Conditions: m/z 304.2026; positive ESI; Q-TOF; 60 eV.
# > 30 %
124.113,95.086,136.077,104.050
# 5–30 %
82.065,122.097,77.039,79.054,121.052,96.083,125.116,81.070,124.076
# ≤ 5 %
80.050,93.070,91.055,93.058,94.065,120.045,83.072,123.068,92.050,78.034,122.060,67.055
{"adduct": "[M+H]+", "formula": "C17H25N3O2", "smiles": "n1ccc(CCNC(=O)C23CCCCC2NCC3)cc1OC", "name": "rac-(3aR,7aS)-N-[2-(2-methoxypyridin-4-yl)ethyl]-octahydro-1H-indole-3a-carboxamide"}
